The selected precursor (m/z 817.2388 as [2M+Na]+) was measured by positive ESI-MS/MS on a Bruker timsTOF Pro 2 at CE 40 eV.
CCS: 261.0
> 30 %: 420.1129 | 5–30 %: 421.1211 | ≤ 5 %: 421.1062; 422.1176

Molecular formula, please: C18H18F3N3O4
Rings/DBs: 10
